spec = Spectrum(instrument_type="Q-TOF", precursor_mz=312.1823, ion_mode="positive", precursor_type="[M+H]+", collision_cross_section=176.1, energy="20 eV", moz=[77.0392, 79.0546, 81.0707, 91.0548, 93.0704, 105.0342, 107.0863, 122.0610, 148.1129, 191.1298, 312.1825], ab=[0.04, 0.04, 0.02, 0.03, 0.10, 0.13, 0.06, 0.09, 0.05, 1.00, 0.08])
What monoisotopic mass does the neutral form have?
311.1746
Elemental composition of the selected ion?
C17H22N5O+
Diagnostic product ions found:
105.0342 = benzoyl; 77.0392 = phenyl
Molecular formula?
C17H21N5O
SMILES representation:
c1ccccc1C(=O)NC1(c2nnn(CC(=C)C)n2)CCCC1
